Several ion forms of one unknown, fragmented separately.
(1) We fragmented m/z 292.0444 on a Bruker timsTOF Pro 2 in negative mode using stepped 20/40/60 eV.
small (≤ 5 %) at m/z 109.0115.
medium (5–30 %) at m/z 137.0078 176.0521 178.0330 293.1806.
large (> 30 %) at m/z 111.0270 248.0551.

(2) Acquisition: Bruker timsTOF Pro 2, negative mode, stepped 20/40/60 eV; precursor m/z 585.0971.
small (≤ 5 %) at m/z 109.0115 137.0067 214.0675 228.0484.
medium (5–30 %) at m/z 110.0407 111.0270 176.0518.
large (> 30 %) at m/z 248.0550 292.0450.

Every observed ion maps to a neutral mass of 293.0517 from 292.0444 as [M-H]-; 293.0522 from 585.0971 as [2M-H]-.
{"formula": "C14H12FNO3S", "fragments": "from the [M-H]- precursor, 248.0551 C13H11FNOS-, 176.0521 C10H7FNO-, 111.0270 C6H7S-", "smiles": "O=C(CCc1cccs1)Nc1ccc(F)c(C(=O)O)c1"}
